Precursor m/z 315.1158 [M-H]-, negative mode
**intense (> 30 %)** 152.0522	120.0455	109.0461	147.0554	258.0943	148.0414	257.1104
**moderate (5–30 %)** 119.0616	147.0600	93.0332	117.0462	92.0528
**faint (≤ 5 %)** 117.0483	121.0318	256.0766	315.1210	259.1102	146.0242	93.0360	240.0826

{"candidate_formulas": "C17H17FN2O3 (+2.4 ppm), C15H14F2N6 (-5.5 ppm), C10H20N8S2 (-6.8 ppm); 54 CHNOPSFCl formulas within 10 ppm", "formula": "C17H17FN2O3", "fragments": "258.0943 C15H13FNO2-, 257.1104 C15H14FN2O-, 152.0522 C8H7FNO-, 120.0455 C7H6NO-, 109.0461 C7H6F-, 93.0332 C6H5O-", "groups": "amide, benzene ring, aryl fluoride", "smiles": "Cc1cc(C(=O)NCc2cccc(OCC(N)=O)c2)ccc1F", "instrument": "Bruker timsTOF Pro 2", "collision_energy": "40 eV", "ccs": "174.5"}
